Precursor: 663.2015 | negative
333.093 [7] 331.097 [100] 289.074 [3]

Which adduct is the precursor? [2M-H]-
Provide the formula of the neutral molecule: C16H17ClN4O2
Calc. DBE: 10
Which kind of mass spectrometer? Bruker timsTOF Pro 2
Energy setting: 40 eV
CCS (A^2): 278.9
